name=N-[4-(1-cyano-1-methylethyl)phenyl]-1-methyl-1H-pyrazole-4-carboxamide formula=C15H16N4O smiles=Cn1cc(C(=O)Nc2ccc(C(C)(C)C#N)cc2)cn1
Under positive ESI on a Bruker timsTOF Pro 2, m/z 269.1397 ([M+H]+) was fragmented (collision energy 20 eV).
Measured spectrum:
strong (>30%): 269.140 [C15H17N4O+] 242.130 [C14H16N3O+] 109.040 [C5H5N2O+]
medium (5-30%): 135.081
weak (<5%): 202.097 [C11H12N3O+] 201.090 [C11H11N3O+]
CCS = 172.6
